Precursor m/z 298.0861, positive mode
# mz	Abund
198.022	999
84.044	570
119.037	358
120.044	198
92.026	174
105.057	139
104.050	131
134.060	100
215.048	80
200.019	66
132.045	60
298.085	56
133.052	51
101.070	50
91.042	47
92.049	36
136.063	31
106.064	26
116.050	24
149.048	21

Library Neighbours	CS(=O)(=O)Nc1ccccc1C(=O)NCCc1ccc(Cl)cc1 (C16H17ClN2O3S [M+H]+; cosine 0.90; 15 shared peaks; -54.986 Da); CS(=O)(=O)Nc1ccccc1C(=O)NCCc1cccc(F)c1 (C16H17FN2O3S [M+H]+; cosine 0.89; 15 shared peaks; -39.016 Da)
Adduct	[M+H]+
Formula	C12H15N3O4S
Precursor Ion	C12H16N3O4S+
Smiles	CS(=O)(=O)Nc1ccccc1C(=O)NC1CNC(=O)C1
Instrument	Bruker timsTOF Pro 2
Collision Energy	20/40/60 eV combined
Ccs	155.4
